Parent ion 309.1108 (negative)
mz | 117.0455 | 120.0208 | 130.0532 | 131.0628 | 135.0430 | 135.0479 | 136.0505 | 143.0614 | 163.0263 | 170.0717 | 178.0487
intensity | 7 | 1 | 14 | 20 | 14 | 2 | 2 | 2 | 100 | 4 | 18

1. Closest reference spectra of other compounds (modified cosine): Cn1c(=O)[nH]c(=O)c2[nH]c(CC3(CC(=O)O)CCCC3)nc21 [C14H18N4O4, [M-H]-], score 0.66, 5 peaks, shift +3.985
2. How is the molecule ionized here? [M-H]-
3. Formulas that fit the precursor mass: C15H14N6O2 (+0.8 ppm), C12H23FN2O2S2 (-1.4 ppm), C13H19N4O3P (-4.5 ppm), C7H18F4N6OS (-5.9 ppm), C8H19FN8S2 (+7.3 ppm); 45 CHNOPSFCl formulas within 10 ppm
4. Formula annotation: C15H14N6O2
5. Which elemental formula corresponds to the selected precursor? C15H13N6O2-
6. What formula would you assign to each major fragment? 178.0487 C7H6N4O2-; 163.0263 C6H3N4O2-; 131.0628 C8H7N2-; 130.0532 C8H6N2-; 117.0455 C7H5N2-
7. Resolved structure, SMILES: Cn1c(=O)[nH]c(=O)c2[nH]c(CCc3nc4ccccc4[nH]3)nc21
8. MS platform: Bruker timsTOF Pro 2
9. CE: 60 eV
10. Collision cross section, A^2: 172.2
